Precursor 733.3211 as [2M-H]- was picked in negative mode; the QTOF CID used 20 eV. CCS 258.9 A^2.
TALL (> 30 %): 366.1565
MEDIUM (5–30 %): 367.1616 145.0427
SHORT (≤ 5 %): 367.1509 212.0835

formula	C19H21N5O3
fragments	366.1565 C19H20N5O3-; 145.0427 C8H5N2O-
groups	amide, benzene ring, morpholine, pyrazole
smiles	CC(C)c1cc(C(=O)N2CCOCC2c2noc(-c3ccccc3)n2)n[nH]1
